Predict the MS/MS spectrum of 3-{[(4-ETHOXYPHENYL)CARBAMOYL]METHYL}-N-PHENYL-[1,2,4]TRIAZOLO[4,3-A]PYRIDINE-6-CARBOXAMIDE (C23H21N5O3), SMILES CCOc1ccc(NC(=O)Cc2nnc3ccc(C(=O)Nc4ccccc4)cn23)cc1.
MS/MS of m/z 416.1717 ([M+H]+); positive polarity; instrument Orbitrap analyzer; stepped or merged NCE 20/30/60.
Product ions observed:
data:
- [138.091, 14]
- [149.058, 13]
- [159.043, 100]
- [224.082, 10]
- [269.103, 26]
- [279.088, 76]
- [398.161, 30]
- [416.172, 44]
